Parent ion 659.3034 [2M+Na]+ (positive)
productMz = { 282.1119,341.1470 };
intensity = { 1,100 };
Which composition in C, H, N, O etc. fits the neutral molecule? C17H22N2O4
Best-matching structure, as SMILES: NC(=O)CC1(O)CCCN(C(=O)c2ccccc2OC2CC2)C1
Instrument: Bruker timsTOF Pro 2
Energy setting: 40 eV
Collision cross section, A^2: 242.3
